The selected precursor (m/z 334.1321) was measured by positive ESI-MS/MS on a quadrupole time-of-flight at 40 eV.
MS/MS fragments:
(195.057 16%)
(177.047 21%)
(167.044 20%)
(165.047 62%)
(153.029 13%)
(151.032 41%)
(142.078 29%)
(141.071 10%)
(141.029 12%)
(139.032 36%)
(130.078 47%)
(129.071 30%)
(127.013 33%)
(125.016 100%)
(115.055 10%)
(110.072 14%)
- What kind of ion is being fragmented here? [M+H]+
- Possible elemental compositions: C9H22Cl2FN7O (+0.4 ppm), C17H20ClN3O2 (+1.3 ppm), C15H16FN5O3 (+3.3 ppm), C10H19N7O4S (+8.7 ppm); 58 CHNOPSFCl formulas within 10 ppm
- Suggest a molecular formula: C17H20ClN3O2
- Give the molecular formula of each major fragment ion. 177.047 C11H10Cl+; 165.047 C10H10Cl+; 151.032 C9H8Cl+; 142.078 C11H10+; 139.032 C8H8Cl+; 130.078 C10H10+; 129.071 C10H9+; 125.016 C7H6Cl+
- Product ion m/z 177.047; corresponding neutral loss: C6H11N3O2
- Compound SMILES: CCn1cc(NC(=O)C2(c3ccccc3Cl)CCOCC2)cn1
